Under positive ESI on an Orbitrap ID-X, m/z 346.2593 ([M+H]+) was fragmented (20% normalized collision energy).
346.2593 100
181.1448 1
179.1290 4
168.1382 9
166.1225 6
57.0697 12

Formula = C19H31N5O
Fragments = 168.1382 C10H18NO+; 166.1225 C10H16NO+; 57.0697 C4H9+
Diagnostic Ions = 57.0697 = butyl cation
Smiles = CN(C)c1cc(N(C2CC2)C2CCN(C(=O)C(C)(C)C)CC2)ncn1
